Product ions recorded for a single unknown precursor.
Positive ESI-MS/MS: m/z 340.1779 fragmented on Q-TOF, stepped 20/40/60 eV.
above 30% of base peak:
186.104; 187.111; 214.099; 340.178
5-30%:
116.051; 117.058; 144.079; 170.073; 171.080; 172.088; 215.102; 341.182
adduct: [M+H]+
formula: C18H21N5O2
groups: amide, pyridine, pyrazole
smiles: Cc1cc(CN(C)C(=O)c2cc(C3CC3)nc3c2c(C)nn3C)no1
